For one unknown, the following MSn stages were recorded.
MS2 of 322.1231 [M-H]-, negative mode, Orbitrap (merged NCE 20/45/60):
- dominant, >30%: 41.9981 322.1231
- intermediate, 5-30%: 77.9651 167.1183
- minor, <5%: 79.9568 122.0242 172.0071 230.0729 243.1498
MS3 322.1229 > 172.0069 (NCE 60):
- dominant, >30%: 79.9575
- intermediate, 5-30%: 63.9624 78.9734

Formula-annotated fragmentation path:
C15H20N3O3S- -(C9H14N2)-> C6H6NO3S-
{"formula": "C15H21N3O3S", "smiles": "N(C(=O)C1CC1C1CCNCC1)S(=O)(=O)Cc1ccccn1"}
